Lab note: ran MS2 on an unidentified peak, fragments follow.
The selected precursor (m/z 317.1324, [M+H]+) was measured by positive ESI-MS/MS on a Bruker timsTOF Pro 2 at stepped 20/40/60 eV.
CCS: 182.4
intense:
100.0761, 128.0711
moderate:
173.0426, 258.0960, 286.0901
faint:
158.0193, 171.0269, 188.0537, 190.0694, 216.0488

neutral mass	316.1245
fragments	286.0901 C16H16NO2S+, 128.0711 C6H10NO2+, 100.0761 C5H10NO+
formula	C17H20N2O2S
groups	amide, benzene ring, thiophene
smiles	c1(NC(=O)CCCC(=O)NC)cccc(-c2sccc2C)c1
